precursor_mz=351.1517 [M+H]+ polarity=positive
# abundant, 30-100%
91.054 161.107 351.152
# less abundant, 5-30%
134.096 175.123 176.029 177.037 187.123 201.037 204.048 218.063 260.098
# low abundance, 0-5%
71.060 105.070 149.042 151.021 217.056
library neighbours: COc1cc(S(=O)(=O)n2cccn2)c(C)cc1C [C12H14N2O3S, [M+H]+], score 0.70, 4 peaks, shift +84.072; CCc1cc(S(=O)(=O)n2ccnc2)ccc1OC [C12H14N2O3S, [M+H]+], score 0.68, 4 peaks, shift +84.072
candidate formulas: C11H26ClF2N4O2P (-1.6 ppm), C21H22N2OS (-2.5 ppm), C13H21ClF2N6O (+3.1 ppm), C12H21F2N6O2P (+3.6 ppm), C17H25ClF2O3 (-4.6 ppm); 34 CHNOPSFCl formulas within 5 ppm
formula: C21H22N2OS
diagnostic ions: 91.054 = benzyl/tropylium
rdbe: 12
smiles: c1ccccc1CN1CCN(c2csc3ccc(C)cc3c2=O)CC1
instrument: Orbitrap ID-X
collision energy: stepped or merged NCE 20/30/60
